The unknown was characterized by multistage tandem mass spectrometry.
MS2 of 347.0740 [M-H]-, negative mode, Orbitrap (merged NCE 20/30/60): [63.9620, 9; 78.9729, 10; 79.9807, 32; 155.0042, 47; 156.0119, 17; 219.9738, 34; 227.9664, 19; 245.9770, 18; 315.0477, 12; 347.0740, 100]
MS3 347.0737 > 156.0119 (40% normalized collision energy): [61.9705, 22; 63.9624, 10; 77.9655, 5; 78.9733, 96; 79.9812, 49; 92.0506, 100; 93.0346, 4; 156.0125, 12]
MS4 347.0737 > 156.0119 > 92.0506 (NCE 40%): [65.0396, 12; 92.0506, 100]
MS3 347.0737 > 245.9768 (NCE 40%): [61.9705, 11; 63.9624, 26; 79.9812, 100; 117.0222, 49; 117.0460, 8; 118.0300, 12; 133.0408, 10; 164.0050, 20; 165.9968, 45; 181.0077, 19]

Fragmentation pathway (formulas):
C13H19N2O5S2- -(C7H13NO3S)-> C6H6NO2S- -(O2S)-> C6H6N-
C13H19N2O5S2- -(C6H13O)-> C7H6N2O4S2-
{"formula": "C13H20N2O5S2", "smiles": "COC1CC(NS(=O)(=O)c2cccc(S(N)(=O)=O)c2)C1(C)C"}
